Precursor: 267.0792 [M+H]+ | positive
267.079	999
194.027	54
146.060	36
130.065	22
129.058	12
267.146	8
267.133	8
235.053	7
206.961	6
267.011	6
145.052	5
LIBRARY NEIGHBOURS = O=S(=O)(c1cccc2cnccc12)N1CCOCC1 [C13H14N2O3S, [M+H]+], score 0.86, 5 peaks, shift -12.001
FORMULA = C12H14N2O3S
FRAGMENTS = 194.027 C9H8NO2S+
SMILES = COCCNS(=O)(=O)c1cccc2cnccc12
NAME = N-(2-methoxyethyl)isoquinoline-5-sulfonamide
INSTRUMENT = Orbitrap ID-X
COLLISION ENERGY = NCE 20
